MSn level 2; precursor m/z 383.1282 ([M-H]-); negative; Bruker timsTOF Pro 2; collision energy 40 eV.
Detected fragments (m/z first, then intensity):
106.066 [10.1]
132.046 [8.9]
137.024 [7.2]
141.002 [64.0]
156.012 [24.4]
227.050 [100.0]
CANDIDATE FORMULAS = C17H24N2O6S (-0.1 ppm), C18H25O7P (+4.4 ppm), C22H21FO5 (-4.8 ppm), C14H25ClF4O5 (+7.3 ppm), C19H22F2O6 (-7.7 ppm); 126 CHNOPSFCl formulas within 10 ppm
FORMULA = C17H24N2O6S
GROUPS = carboxylic acid; amide; methoxy; sulfonamide; benzene ring
SMILES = COC1CCC(N(C)C(=O)CNS(=O)(=O)c2ccc(C(=O)O)cc2)CC1
